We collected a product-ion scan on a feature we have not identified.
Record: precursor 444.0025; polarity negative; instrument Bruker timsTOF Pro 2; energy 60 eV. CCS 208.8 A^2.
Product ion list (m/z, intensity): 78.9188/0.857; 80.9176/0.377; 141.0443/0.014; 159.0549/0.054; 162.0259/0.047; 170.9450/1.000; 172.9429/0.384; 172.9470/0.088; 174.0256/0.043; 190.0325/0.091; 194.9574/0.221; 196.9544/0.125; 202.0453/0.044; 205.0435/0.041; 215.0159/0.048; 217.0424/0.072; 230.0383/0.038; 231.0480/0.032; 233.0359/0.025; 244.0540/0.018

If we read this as [M-H]-, the neutral should be 444.0025 + 1.0073 = 445.0098 Da.
Elemental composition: C19H16BrN3O3S, +0.5 ppm, RDBE 13.
How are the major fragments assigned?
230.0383 C11H8N3OS-, loss of C8H7BrO2
217.0424 C11H9N2OS-, loss of C8H6BrNO2
205.0435 C10H9N2OS-, loss of C9H6BrNO2
202.0453 C10H8N3S-, loss of C9H7BrO3
174.0256 C9H6N2S-, loss of C10H9BrNO3
170.9450 C6H4BrO-, loss of C13H11N3O2S
78.9188 Br-, loss of C19H15N3O3S; bromide
Confirmed: CC(=O)Nc1ccc(-c2csc(NC(=O)COc3ccc(Br)cc3)n2)cc1 (C19H16BrN3O3S).
